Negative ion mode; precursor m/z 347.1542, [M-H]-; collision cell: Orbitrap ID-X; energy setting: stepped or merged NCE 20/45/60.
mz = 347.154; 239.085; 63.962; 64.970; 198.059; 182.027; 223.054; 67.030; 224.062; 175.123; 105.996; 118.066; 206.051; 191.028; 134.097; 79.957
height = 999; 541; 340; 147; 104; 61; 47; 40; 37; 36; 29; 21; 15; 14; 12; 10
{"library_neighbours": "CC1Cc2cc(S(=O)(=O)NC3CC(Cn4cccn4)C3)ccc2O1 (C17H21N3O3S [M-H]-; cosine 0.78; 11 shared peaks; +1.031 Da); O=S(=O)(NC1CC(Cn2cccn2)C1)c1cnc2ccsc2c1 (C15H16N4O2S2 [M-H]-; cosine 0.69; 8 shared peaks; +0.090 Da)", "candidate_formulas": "C12H25ClN8S (+1.0 ppm), C17H24N4O2S (-1.5 ppm), C19H25ClN2O2 (+2.9 ppm), C10H21FN10OS (+2.9 ppm); 28 CHNOPSFCl formulas within 5 ppm", "formula": "C17H24N4O2S", "precursor_ion": "C17H23N4O2S-", "rdbe": "8", "smiles": "Cc1ccc(S(=O)(=O)NC2CC(Cn3cccn3)C2)cc1N(C)C"}
